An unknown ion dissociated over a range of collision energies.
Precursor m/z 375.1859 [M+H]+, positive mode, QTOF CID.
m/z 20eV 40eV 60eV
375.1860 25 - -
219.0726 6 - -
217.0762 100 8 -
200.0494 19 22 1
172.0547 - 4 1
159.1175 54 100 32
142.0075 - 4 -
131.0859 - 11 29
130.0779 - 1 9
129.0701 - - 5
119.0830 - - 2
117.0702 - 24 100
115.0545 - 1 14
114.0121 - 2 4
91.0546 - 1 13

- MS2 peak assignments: 159.1175 C12H15+, 131.0859 C10H11+, 117.0702 C9H9+, 115.0545 C9H7+, 91.0546 C7H7+
- Determine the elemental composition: C19H26N4O2S
- Proposed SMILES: COCCn1cnnc1SCC(=O)NC(C)c1ccc2c(c1)CCCC2
